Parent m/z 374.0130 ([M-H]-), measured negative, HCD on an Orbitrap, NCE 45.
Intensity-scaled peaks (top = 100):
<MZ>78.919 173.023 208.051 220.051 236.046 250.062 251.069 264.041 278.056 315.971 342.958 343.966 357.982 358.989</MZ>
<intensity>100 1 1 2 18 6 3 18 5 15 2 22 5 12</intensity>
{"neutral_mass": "375.0219", "precursor_ion": "C16H13BrN3O3-", "fragments": "358.989 C15H10BrN3O3-, 343.966 C14H7BrN3O3-, 315.971 C13H7BrN3O2-, 250.062 C14H8N3O2-, 78.919 Br-", "formula": "C16H14BrN3O3", "rdbe": "11", "smiles": "COc1cc2ncnc(Nc3ccc(O)c(Br)c3)c2cc1OC", "name": "WHI-P154"}
